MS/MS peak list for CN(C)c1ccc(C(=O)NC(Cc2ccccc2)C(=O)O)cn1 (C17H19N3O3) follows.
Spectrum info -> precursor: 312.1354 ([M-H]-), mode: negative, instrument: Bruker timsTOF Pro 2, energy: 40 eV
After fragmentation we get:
```text
m=121.0764 h=100 = C7H9N2-
m=91.0557 h=76 = C7H7-
m=103.0557 h=20 = C8H7-
m=266.1305 h=17 = C16H16N3O-
m=147.0440 h=9 = C9H7O2-
m=164.0830 h=8 = C8H10N3O-
m=176.0815 h=6 = C9H10N3O-
m=190.0988 h=6 = C10H12N3O-
m=116.0498 h=5 = C8H6N-
m=239.1183 h=4 = C15H15N2O-
m=118.0662 h=4 = C8H8N-
m=146.0707 h=4 = C8H8N3-
m=133.0409 h=3 = C7H5N2O-
m=268.1448 h=3 = C16H18N3O-
m=72.0089 h=2 = C2H2NO2-
```
